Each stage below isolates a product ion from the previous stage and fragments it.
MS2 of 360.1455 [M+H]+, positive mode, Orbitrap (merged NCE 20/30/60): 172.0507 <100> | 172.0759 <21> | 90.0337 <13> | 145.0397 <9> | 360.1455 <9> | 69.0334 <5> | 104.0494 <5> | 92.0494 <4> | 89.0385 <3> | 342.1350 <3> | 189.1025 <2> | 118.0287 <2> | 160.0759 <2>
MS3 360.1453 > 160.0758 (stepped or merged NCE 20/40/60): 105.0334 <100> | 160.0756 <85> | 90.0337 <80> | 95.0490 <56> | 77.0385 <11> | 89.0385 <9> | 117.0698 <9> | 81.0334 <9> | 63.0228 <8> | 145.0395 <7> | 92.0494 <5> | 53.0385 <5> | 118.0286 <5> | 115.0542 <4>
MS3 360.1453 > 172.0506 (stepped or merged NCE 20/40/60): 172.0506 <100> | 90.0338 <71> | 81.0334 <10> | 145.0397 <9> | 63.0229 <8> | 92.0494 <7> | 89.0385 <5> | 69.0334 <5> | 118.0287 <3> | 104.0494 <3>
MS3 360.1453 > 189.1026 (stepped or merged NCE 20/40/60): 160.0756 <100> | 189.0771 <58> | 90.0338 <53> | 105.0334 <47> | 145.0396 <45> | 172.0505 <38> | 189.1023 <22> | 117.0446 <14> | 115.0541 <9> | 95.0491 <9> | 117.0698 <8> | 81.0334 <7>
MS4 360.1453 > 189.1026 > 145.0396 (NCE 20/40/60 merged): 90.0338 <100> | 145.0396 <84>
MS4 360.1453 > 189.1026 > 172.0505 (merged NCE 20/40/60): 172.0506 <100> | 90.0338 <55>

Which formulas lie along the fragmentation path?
C20H18N5O2+ -(C10H8N4O)-> C10H10NO+
C20H18N5O2+ -(C11H12N2O)-> C9H6N3O+
C20H18N5O2+ -(C9H5N3O)-> C11H13N2O+ -(C3H8)-> C8H5N2O+
{"formula": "C20H17N5O2", "smiles": "O=C(NCCc1coc(-c2ccccc2)n1)c1ccccc1-n1cncn1"}
